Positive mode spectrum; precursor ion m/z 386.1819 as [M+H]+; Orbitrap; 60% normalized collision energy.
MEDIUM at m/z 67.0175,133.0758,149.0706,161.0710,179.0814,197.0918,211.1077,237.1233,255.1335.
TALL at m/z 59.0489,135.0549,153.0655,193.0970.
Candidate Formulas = C17H25F2N5OS (-0.4 ppm), C19H23N5O4 (-1.0 ppm), C14H26F3N5O2S (-3.4 ppm); 36 CHNOPSFCl formulas within 5 ppm
Formula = C19H23N5O4
Fragments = 237.1233 C12H17N2O3+, 211.1077 C10H15N2O3+, 197.0918 C9H13N2O3+, 193.0970 C10H13N2O2+, 179.0814 C9H11N2O2+, 153.0655 C7H9N2O2+, 135.0549 C7H7N2O+, 59.0489 C3H7O+
Smiles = COCCn1nc(C(=O)N2CC(=O)Nc3cnccc32)c2c1C(C)OC(C)C2
